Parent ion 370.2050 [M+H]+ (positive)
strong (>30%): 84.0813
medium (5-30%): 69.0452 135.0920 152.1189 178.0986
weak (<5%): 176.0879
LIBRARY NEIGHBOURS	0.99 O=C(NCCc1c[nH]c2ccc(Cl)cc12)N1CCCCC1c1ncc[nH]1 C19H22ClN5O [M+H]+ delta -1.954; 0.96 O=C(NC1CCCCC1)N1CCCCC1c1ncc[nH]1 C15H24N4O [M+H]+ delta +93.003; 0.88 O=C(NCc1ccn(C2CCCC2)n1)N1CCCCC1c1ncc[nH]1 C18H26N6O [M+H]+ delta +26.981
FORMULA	C20H24FN5O
DIAGNOSTIC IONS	84.0813 = tetrahydropyridinium (piperidine type)
SMILES	Cn1cc(CCNC(=O)N2CCCCC2c2ncc[nH]2)c2ccc(F)cc21
INSTRUMENT	Bruker timsTOF Pro 2
COLLISION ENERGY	40 eV
CCS	181.5
